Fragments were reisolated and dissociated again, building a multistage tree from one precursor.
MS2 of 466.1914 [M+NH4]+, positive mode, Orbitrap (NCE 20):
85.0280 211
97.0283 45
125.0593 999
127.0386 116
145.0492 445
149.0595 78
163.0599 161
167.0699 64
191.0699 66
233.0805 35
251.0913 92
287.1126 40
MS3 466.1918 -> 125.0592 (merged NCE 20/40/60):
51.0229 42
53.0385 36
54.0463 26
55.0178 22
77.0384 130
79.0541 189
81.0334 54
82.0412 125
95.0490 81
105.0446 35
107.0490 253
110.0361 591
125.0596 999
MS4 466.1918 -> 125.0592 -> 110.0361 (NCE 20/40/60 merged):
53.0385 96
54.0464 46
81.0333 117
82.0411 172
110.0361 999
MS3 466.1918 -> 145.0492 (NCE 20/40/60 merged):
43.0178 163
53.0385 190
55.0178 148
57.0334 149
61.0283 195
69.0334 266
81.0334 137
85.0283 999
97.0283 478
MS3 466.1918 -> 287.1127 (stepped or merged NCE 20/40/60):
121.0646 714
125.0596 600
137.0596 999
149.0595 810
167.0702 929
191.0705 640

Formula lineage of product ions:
C19H32NO12+ -(C12H23NO10)-> C7H9O2+ -(CH3)-> C6H6O2+
C19H32NO12+ -(C13H23NO8)-> C6H9O4+
C19H32NO12+ -(C6H13NO5)-> C13H19O7+
Molecular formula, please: C19H28O12
Canonical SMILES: O1C(CO)C(O)C(O)C(O)C1OCC1OC(Oc2cc(C)cc(O)c2)C(O)C(O)C1O
Identified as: Orcinol gentiobioside
Q: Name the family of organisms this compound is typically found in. Hypoxidaceae
